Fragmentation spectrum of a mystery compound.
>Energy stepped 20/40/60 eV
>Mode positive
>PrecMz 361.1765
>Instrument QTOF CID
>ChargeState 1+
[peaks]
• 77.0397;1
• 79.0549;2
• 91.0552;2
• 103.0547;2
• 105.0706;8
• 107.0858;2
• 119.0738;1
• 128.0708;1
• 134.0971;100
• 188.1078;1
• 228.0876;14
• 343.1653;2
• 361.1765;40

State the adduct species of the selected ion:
[M+H]+
Which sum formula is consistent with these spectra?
C19H24N2O5
Top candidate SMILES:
Cc1cccc(N2CC(C(=O)N3CCOC(CC(=O)O)C3)CC2=O)c1C
